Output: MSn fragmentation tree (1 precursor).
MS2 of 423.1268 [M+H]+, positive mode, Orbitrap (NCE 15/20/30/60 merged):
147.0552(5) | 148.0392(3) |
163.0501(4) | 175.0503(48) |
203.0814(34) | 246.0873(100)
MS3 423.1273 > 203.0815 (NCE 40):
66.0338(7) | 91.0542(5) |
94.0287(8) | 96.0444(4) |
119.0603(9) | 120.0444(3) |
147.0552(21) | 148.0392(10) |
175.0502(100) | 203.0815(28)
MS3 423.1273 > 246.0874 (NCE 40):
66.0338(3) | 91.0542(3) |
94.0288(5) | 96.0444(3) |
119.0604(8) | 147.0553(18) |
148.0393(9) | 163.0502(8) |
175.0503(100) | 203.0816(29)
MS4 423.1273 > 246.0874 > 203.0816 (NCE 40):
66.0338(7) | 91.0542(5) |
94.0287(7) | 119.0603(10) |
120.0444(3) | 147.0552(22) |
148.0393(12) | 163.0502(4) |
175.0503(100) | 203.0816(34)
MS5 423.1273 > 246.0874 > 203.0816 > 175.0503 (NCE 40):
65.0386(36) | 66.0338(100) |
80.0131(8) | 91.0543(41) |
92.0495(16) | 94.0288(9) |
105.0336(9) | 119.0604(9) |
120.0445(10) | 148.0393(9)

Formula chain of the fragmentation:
C19H18F3N4O4+ -(C8H7F3N2O2)-> C11H11N2O2+
C19H18F3N4O4+ -(C7H6F3NO)-> C12H12N3O3+ -(CHNO)-> C11H11N2O2+ -(C2H4)-> C9H7N2O2+
{"formula": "C19H17F3N4O4", "smiles": "O=C(NCCCn1nc(-c2ccco2)ccc1=O)Nc1ccc(OC(F)(F)F)cc1"}
